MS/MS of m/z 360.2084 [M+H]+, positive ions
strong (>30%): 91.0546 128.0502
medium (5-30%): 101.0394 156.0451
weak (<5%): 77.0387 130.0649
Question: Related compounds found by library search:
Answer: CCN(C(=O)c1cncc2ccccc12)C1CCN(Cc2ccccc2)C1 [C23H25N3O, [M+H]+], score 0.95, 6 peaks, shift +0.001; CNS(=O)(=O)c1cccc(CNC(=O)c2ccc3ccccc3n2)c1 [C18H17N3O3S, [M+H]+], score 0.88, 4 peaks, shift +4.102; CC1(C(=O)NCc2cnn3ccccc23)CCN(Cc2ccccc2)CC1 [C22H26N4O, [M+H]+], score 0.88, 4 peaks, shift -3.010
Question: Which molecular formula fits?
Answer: C23H25N3O
Question: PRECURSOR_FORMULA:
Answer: C23H26N3O+
Question: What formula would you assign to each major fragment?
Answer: 156.0451 C10H6NO+, 128.0502 C9H6N+, 91.0546 C7H7+
Question: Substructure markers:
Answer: 91.0546 = benzyl/tropylium, 77.0387 = phenyl
Question: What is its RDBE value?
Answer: 13
Question: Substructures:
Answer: amide; tertiary amine; benzene ring; pyridine; piperazine
Question: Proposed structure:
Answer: CCC1CN(C(=O)c2cncc3ccccc23)CCN1Cc1ccccc1
Question: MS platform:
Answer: Bruker timsTOF Pro 2
Question: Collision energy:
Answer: 60 eV
Question: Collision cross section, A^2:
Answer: 192.0
